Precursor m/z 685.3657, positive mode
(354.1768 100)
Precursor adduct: [2M+Na]+. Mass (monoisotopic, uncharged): 331.1871. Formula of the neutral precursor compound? C16H24F3N3O. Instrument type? Bruker timsTOF Pro 2. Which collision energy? stepped 20/40/60 eV. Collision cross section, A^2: 258.0.
